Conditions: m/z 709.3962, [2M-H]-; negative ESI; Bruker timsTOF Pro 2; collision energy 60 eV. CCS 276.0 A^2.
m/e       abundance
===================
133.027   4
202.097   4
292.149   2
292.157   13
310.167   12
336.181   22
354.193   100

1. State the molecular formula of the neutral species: C19H25N5O2
2. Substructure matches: amide, pyrazole, pyrimidine
3. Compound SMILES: CC1Cc2c(C(=O)N3CCc4nc(C(C)C)ncc4C3)n[nH]c2C(C)O1
